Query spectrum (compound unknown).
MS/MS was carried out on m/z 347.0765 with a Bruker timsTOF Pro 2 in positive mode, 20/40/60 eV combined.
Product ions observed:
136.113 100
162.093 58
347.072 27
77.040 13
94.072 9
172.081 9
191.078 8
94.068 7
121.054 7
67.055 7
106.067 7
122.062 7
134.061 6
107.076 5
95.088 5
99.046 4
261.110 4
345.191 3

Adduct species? [M+H]+. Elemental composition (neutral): C17H19BrN2O. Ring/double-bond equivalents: 9. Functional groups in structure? amide, benzene ring, aryl bromide. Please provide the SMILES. Cc1cc(Br)ccc1NC(=O)c1cc(C)n(C2CC2)c1C.
